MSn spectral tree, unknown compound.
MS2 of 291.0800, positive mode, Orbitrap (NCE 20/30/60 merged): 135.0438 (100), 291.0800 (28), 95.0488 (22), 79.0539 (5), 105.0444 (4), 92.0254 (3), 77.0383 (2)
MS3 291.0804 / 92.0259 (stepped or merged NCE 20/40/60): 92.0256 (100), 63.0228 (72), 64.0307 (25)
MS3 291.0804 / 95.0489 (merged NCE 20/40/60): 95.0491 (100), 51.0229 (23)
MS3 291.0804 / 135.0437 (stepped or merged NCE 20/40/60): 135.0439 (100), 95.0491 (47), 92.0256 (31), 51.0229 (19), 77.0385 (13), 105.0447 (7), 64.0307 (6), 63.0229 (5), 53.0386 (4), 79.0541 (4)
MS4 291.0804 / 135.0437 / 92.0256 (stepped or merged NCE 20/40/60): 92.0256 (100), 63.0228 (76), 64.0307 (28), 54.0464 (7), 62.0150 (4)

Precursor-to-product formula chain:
C14H15N2O3S+, minus C8H11N2O2S gives C6H4O+
C14H15N2O3S+, minus C8H8N2O2S gives C6H7O+
C14H15N2O3S+, minus C6H8N2OS gives C8H7O2+, minus C2H3O gives C6H4O+
adduct: [M+H]+
formula: C14H14N2O3S
smiles: COc1ccccc1C(=O)Nc1nc2c(s1)COCC2
